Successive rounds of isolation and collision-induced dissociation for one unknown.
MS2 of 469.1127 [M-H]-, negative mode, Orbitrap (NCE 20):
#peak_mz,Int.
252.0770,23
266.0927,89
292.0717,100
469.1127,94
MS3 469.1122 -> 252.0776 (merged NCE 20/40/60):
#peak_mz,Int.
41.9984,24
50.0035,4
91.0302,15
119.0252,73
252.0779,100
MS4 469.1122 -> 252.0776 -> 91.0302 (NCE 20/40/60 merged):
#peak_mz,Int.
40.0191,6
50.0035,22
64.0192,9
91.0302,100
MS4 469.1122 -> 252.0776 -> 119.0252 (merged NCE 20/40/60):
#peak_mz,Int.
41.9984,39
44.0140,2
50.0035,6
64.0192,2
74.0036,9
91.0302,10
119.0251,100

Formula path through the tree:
C23H16F3N4O4- -(C9H6F3NO2)-> C14H10N3O2-
Formula: C23H17F3N4O4
Smiles: c1ccc2c(n1)c(=O)n(Cc1ccccc1)c(=O)n2CC(=O)Nc1ccc(OC(F)(F)F)cc1
